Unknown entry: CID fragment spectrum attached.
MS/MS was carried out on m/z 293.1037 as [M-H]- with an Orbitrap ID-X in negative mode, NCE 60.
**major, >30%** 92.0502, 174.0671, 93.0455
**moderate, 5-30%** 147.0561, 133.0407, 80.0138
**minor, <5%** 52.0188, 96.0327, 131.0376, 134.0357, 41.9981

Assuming [M-H]-, what neutral mass results? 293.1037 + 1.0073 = 294.1110 Da.
Mass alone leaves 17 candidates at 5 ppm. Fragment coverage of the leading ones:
C11H15ClN8 +0.5 ppm, 97%
C16H14N4O2 -2.4 ppm, 100%
C9H11FN10O +2.9 ppm, 100%
Candidate C16H14N4O2 preferred (-2.4 ppm, RDBE 12); candidates such as C9H11FN10O achieve the same coverage only with more heteroatom kinds.
Here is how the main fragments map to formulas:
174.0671 C9H8N3O-, loss of C7H5NO
96.0327 C4H4N2O-, loss of C12H9N2O
92.0502 C6H6N-, loss of C10H7N3O2
80.0138 C4H2NO-, loss of C12H11N3O
41.9981 CNO-, loss of C15H13N3O; cyanate
Which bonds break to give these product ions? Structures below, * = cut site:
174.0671 *c1c(C)[nH]n(-c2ccccn2)c1=O
96.0327 *c1c(C)[nH]n(*)c1=O
92.0502 *Nc1ccccc1
Spectrum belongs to DMT1 blocker 1 (C16H14N4O2); structure given as Cc1[nH]n(-c2ccccn2)c(=O)c1C(=O)Nc1ccccc1.
